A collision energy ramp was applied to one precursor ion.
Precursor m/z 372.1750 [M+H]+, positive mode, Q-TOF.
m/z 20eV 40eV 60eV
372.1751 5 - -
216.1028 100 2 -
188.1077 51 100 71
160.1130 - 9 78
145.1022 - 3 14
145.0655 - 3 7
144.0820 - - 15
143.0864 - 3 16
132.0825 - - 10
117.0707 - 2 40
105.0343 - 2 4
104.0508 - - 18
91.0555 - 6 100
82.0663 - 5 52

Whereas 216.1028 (C13H14NO2+) is the most intense fragment under gentle conditions, 91.0555 (C7H7+) prevails under harsh ones.
For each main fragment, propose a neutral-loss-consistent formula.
216.1028 C13H14NO2+; 188.1077 C12H14NO+; 160.1130 C11H14N+; 145.1022 C11H13+; 144.0820 C10H10N+; 143.0864 C11H11+; 117.0707 C9H9+; 104.0508 C7H6N+
Which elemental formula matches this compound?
C20H25N3O2S
So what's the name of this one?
N-[1-(4-methyl-1,3-thiazol-2-yl)propyl]-2-(2-oxopiperidin-1-yl)-2-phenylacetamide
SMILES:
n1c(C)csc1C(CC)NC(=O)C(c1ccccc1)N1CCCCC1=O
